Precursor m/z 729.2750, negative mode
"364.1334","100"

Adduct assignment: [2M-H]-. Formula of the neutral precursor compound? C17H23N3O4S. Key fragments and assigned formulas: 364.1334 C17H22N3O4S-. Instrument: Bruker timsTOF Pro 2. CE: 20 eV. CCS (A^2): 255.7.
